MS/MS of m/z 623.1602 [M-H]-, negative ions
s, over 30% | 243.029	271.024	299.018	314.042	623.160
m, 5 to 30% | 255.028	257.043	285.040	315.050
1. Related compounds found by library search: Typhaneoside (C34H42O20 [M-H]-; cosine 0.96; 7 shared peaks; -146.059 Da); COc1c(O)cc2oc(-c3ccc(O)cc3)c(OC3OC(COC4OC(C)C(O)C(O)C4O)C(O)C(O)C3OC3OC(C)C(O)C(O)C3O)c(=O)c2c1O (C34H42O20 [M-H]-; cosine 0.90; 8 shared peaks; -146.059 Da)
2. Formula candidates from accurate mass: C19H38Cl2N8O7S2 (-1.1 ppm), C28H32O16 (-2.5 ppm), C31H33N2O8PS (-3.3 ppm), C29H36O11S2 (-3.9 ppm); 526 CHNOPSFCl formulas within 5 ppm
3. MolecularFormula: C28H32O16
4. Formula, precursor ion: C28H31O16-
5. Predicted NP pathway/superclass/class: Shikimates and Phenylpropanoids; Flavonoids
6. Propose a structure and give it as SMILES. COc1cc(-c2oc3cc(O)cc(O)c3c(=O)c2OC2OC(CO)C(O)C(O)C2OC2OC(C)C(O)C(O)C2O)ccc1O
7. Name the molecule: Isorhamnetin 3-neohesperidoside
8. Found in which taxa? Calendula officinalis, Zea mays
9. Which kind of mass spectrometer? Orbitrap ID-X
10. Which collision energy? stepped or merged NCE 20/45/60
